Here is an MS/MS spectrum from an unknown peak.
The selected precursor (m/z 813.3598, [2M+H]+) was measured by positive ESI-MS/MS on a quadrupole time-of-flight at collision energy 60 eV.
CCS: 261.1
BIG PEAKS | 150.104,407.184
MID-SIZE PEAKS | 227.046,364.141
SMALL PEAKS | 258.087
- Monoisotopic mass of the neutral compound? 406.1753
- Which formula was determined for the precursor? C42H45N12O6+
- Ion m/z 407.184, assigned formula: C21H23N6O3+
- Neutral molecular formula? C21H22N6O3
- Annotated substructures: amide; pyridine; furan
- SMILES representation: Cc1noc2nc(-c3ccco3)cc(C(=O)N(C)Cc3nnc4n3CCCCC4)c12
